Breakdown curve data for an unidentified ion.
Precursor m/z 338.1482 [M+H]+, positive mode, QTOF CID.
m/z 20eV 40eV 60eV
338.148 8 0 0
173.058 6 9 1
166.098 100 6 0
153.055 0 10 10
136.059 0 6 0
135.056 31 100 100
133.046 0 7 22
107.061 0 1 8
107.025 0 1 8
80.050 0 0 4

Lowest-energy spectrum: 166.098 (C8H12N3O+) on top. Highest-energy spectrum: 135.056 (C7H7N2O+) on top.
Assigned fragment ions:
166.098 C8H12N3O+; 135.056 C7H7N2O+
What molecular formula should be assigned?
C17H18F3N3O
Elucidated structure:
CC(c1ccc(C(F)(F)F)cc1)N(C)C(=O)c1cn2c(n1)CCC2
